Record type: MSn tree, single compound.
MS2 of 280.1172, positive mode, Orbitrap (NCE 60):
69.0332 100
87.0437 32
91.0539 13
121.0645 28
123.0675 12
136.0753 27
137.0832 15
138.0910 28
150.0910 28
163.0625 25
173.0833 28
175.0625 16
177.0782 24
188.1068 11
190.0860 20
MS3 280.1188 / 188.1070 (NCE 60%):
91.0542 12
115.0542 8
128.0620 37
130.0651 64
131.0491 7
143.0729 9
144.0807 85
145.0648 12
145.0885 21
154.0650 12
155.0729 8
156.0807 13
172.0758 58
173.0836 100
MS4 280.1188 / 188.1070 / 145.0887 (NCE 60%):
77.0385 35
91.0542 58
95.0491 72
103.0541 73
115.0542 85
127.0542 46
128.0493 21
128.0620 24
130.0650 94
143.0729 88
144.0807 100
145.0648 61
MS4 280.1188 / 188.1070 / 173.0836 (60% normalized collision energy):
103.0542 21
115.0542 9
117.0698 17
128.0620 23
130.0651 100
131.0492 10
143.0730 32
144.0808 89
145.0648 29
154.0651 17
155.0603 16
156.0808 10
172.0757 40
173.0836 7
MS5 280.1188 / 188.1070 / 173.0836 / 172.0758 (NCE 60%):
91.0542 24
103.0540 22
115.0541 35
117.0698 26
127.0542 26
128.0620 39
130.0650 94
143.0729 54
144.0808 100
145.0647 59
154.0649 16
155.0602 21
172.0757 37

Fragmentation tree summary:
C14H18NO5+, minus C2H4O4 gives C12H14NO+, minus C2H3O gives C10H11N+
C14H18NO5+, minus C2H4O4 gives C12H14NO+, minus CH3 gives C11H11NO+, minus H gives C11H10NO+
ADDUCT: [M+H]+
FORMULA: C14H17NO5
SMILES: Cc1ccc(NC(=O)C2CCC(C(=O)O)O2)c(C)c1O
